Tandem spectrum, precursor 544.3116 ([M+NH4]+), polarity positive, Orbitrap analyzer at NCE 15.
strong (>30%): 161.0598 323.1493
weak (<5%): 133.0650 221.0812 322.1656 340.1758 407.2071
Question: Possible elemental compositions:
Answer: C27H42O10 (0.0 ppm), C25H42ClF3N2O4 (-1.4 ppm), C25H39FN4O7 (-4.8 ppm); 113 CHNOPSFCl formulas within 5 ppm
Question: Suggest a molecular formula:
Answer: C27H42O10
Question: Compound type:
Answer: Organic acids and derivatives > Carboxylic acids and derivatives > Tetracarboxylic acids and derivatives
Question: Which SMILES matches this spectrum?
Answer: O(C(=O)CC(C)C)C1OC=C(COC(=O)CC(C)C)C2CC(OC(C)=O)C(O)(COC(=O)CC(C)C)C12
